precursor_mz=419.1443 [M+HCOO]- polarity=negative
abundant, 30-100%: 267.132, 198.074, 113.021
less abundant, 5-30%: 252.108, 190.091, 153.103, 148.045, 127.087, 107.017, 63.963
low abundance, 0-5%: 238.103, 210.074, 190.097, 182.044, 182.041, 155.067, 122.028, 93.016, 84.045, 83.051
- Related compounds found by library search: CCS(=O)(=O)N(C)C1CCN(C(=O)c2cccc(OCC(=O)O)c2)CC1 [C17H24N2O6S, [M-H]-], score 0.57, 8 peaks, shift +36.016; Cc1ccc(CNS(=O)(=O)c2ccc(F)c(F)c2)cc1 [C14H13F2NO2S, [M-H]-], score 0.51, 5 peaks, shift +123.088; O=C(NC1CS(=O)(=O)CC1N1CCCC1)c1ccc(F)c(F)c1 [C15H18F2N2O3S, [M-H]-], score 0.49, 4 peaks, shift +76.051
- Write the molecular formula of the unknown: C17H24F2N2O3S
- Exercise: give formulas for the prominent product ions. 267.132 C14H17F2N2O-; 198.074 C10H10F2NO-; 113.021 C6H3F2-
- Any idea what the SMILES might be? CCCS(=O)(=O)N1CCCC(C(=O)NC(C)c2ccc(F)c(F)c2)C1
- Instrument: Bruker timsTOF Pro 2
- Collision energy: 60 eV
- Collision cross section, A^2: 193.9
